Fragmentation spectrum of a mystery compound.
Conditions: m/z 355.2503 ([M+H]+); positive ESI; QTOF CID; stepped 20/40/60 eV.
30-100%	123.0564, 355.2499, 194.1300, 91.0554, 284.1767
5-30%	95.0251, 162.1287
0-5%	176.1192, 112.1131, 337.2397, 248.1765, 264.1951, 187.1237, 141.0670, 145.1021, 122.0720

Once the [M+H]+ adduct is accounted for, M = 355.2503 - 1.0073 = 354.2430 Da.
Mass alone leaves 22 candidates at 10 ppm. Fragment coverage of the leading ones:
C18H31FN4O2 -0.2 ppm, 87%
C19H35N2O2P -1.7 ppm, 99%
C20H35ClN2O -2.2 ppm, 97%
C21H30N4O +3.0 ppm, 99%
C18H34N4OS -6.5 ppm, 85%
Rather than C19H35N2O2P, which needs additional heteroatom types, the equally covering C21H30N4O is selected (+3.0 ppm, RDBE 9).
Peak-by-peak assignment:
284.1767 C17H22N3O+, loss of C4H9N
194.1300 C10H16N3O+, loss of C11H15N
176.1192 C10H14N3+, loss of C11H17NO
162.1287 C11H16N+, loss of C10H15N3O
123.0564 C6H7N2O+, loss of C15H24N2
95.0251 C4H3N2O+, loss of C17H28N2
91.0554 C7H7+, loss of C14H24N4O; benzyl/tropylium
Fragment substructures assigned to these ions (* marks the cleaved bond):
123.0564 *C(=O)c1cn(CC)cn1
95.0251 *C(=O)c1cn(*)cn1
91.0554 *Cc1ccccc1
So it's CCn1cnc(C(=O)N2CC(C)(C)N(Cc3ccccc3)CC2(C)C)c1, which fits C21H30N4O.
